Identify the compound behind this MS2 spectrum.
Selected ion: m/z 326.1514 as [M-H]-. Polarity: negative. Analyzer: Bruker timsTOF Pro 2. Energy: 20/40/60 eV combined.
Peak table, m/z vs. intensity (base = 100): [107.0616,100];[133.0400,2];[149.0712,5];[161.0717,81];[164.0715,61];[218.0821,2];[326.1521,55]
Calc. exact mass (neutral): 327.1583. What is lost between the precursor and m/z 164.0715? C9H10N2O. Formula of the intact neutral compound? C18H21N3O3. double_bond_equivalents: 10. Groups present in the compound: amide, benzene ring, pyridine. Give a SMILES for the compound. CCOc1ccc(C(=O)NCCC(=O)Nc2ccc(C)cn2)cc1. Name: 3-[(4-ethoxyphenyl)formamido]-N-(5-methylpyridin-2-yl)propanamide.
